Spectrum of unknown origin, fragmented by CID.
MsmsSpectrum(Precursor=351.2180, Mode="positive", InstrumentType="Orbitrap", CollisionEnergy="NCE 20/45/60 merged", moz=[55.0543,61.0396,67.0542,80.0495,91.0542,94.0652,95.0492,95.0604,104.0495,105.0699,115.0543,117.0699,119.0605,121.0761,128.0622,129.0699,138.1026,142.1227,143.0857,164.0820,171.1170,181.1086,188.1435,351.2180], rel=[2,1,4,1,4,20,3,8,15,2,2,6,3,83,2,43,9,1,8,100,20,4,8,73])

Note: [M+H]+ assumed; M = 351.2180 - 1.0073 = 350.2107 Da.
Accurate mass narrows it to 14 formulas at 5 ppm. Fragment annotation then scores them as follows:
C21H26N4O +0.2 ppm, 100%
C18H27FN4O2 -3.1 ppm, 100%
C14H23FN10 +4.6 ppm, 69%
Fragment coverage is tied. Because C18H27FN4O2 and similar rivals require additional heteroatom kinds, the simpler C21H26N4O is chosen (+0.2 ppm; RDBE 11).
Main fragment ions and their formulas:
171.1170 C13H15+, loss of C8H12N4O
164.0820 C8H10N3O+, loss of C13H17N
138.1026 C7H12N3+, loss of C14H15NO
129.0699 C10H9+, loss of C11H18N4O
121.0761 C7H9N2+, loss of C14H18N2O
104.0495 C7H6N+, loss of C14H21N3O
94.0652 C6H8N+, loss of C15H19N3O
Structural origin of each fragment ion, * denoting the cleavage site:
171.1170 *C1C2CCC1Cc1ccccc1C2
164.0820 *C(=O)NC1CCc2nc[nH]c2C1
138.1026 *NC1CCc2nc[nH]c2C1
121.0761 *C1CCc2nc[nH]c2C1
Pretty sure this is O=C(NC1CCc2nc[nH]c2C1)NC1C2CCC1Cc1ccccc1C2 - formula checks out as C21H26N4O.
